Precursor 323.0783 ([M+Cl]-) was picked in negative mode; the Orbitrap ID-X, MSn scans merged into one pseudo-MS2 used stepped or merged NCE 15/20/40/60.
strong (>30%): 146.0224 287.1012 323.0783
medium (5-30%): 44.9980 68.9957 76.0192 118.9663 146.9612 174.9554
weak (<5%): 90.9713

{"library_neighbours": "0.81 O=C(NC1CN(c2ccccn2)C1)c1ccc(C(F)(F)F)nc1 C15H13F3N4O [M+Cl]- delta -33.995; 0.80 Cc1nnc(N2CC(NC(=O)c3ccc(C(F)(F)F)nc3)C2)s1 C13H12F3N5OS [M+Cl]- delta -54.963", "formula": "C13H15F3N2O2", "fragments": "287.1012 C13H14F3N2O2-; 146.0224 C6H3F3N-; 68.9957 CF3-", "smiles": "O=C(NCC1CCCOC1)c1ccc(C(F)(F)F)nc1"}
